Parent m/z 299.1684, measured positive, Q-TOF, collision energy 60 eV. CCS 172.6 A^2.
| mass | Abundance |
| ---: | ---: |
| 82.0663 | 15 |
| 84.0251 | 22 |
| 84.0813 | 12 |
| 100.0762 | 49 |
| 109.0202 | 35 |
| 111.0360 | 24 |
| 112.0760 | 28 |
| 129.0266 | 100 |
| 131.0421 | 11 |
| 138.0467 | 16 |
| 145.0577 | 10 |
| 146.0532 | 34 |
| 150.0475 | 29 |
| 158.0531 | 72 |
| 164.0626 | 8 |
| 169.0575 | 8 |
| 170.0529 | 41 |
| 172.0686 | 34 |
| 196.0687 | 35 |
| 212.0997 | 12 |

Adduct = [M+H]+
Formula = C14H20F2N4O
Name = 4-{1-[6-(difluoromethyl)pyrimidin-4-yl]-4-methylpyrrolidin-3-yl}morpholine
Smiles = CC1CN(c2cc(C(F)F)ncn2)CC1N1CCOCC1
